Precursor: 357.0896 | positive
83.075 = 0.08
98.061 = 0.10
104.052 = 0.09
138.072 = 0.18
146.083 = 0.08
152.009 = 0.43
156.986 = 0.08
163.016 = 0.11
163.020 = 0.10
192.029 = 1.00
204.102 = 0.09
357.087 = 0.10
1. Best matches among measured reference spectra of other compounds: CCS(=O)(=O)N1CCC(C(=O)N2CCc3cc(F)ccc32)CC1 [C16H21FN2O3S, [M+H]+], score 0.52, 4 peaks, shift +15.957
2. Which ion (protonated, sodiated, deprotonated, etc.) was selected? [M+H]+
3. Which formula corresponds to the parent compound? C13H16F4N2O3S
4. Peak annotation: 163.016 C7H3F4+, 104.052 C4H10NS+, 98.061 C5H8NO+
5. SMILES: CCCCN(CC(N)=O)S(=O)(=O)c1ccc(F)c(C(F)(F)F)c1
6. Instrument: Bruker timsTOF Pro 2
7. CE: 40 eV
8. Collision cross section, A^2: 183.0
